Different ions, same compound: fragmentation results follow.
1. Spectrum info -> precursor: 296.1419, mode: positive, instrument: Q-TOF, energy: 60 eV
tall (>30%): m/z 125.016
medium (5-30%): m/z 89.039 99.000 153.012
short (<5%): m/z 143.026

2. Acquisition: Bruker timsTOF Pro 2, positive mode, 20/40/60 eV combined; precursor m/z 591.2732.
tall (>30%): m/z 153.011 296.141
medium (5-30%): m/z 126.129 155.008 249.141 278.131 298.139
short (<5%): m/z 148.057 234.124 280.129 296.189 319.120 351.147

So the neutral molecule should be 295.1346 from 296.1419 as [M+H]+, 295.1330 from 591.2732 as [2M+H]+.
- Formula: C16H22ClNO2
- Fragment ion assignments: from the [2M+H]+ precursor, 296.141 C16H23ClNO2+; 278.131 C16H21ClNO+; 153.011 C8H6ClO+; 126.129 C8H16N+
- What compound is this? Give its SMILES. Cc1cc(C(=O)N2CCC(O)CC(C)(C)C2)ccc1Cl
